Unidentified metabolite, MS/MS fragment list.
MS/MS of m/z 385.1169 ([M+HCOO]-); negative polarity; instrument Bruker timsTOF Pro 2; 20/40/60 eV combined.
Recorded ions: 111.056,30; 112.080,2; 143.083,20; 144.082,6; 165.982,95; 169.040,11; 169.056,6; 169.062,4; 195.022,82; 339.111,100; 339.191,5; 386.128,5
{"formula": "C16H21ClN2O4", "smiles": "CCOc1c(Cl)cccc1CC(=O)N1CC(OC)CC1C(N)=O"}
